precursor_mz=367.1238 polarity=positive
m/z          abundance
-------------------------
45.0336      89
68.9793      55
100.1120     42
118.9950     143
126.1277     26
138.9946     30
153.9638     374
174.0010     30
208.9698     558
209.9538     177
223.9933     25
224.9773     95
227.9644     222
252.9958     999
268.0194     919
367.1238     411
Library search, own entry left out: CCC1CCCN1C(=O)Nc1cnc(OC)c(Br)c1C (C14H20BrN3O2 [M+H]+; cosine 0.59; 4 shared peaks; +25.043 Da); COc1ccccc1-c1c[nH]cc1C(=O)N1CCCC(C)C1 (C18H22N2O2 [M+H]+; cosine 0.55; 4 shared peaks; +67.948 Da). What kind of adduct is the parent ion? [M+H]+. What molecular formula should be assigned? C18H23ClN2O2S. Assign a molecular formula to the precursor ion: C18H24ClN2O2S+. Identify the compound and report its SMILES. CC1CCCCN1CCNC(=O)c1sc2cc(Cl)ccc2c1OC. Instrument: Orbitrap ID-X, MSn scans merged into one pseudo-MS2. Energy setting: NCE 20/30/40/45/60 merged.
